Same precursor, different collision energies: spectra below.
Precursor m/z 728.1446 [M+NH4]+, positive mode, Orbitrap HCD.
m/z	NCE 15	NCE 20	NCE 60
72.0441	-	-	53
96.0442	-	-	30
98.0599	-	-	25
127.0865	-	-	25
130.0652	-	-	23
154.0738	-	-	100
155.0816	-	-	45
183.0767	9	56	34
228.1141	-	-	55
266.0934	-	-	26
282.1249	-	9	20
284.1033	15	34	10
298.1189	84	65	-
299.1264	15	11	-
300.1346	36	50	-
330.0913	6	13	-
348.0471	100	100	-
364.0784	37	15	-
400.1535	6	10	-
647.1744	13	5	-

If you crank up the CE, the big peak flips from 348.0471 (C15H14N3O3S2+) to 154.0738 (C7H10N2O2+).
Label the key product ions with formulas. 647.1744 C31H31N6O6S2+; 364.0784 C16H18N3O3S2+; 348.0471 C15H14N3O3S2+; 282.1249 C16H16N3O2+; 266.0934 C15H12N3O2+; 183.0767 C8H11N2O3+; 155.0816 C7H11N2O2+; 154.0738 C7H10N2O2+
What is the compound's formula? C31H30N6O6S4
Structural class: Organoheterocyclic compounds > Indoles and derivatives > Pyrroloindoles
Best-matching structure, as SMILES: CN1C(=O)C2(Cc3cn(C45CC67SSC(CO)(C(=O)N6C4Nc4ccccc45)N(C)C7=O)c4ccccc34)SSC1(CO)C(=O)N2C
Known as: Chetomin
Occurs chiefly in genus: Chaetomium
